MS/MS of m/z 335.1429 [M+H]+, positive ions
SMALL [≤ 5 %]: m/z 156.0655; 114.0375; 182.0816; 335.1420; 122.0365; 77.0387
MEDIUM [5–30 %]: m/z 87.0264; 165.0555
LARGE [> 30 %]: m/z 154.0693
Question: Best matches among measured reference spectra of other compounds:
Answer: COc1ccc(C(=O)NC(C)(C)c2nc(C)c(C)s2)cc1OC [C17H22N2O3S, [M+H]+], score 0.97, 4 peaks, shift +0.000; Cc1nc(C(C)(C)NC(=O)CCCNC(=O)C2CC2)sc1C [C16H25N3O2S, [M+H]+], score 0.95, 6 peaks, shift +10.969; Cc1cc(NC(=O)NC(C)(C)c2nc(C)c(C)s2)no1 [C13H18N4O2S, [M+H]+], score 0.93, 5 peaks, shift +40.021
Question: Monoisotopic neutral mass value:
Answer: 334.1351
Question: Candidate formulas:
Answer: C17H22N2O3S (+1.5 ppm), C12H22F4N2O2S (+5.4 ppm), C13H22N2O8 (-6.0 ppm); 61 CHNOPSFCl formulas within 10 ppm
Question: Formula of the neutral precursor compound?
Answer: C17H22N2O3S
Question: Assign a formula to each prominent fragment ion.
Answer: 165.0555 C9H9O3+, 154.0693 C8H12NS+
Question: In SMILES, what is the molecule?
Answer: COc1ccc(OC)c(C(=O)NC(C)(C)c2nc(C)c(C)s2)c1
Question: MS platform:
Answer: Bruker timsTOF Pro 2
Question: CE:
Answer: stepped 20/40/60 eV
Question: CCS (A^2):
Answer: 180.6
